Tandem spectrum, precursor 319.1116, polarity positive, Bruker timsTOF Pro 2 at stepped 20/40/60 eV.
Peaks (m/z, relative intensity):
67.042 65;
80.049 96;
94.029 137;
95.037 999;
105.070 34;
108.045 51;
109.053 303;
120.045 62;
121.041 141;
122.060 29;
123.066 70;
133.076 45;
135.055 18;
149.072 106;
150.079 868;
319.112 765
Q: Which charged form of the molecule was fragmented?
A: [M+H]+
Q: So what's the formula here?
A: C16H18N2O3S
Q: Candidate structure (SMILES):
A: Cc1ccc(S(=O)(=O)N2CC(C)Oc3ncccc32)c(C)c1
